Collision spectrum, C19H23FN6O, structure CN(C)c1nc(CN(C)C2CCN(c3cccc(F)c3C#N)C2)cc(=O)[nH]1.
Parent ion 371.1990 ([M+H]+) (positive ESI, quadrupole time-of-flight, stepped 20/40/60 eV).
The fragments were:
{"msms": [[140.0825, 6, "C6H10N3O+"], [147.0359, 22, "C8H4FN2+"], [149.0512, 11, "C8H6FN2+"], [150.0587, 4, "C8H7FN2+"], [154.0976, 6, "C7H12N3O+"], [162.0719, 4, "C10H9FN+"], [167.0934, 14, "C7H11N4O+"], [172.0564, 34, "C11H7FN+"], [182.1169, 15, "C8H14N4O+"], [187.0669, 17, "C11H8FN2+"], [189.0826, 27, "C11H10FN2+"], [371.2004, 100, "C19H24FN6O+"]]}
CCS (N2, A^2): 184.1
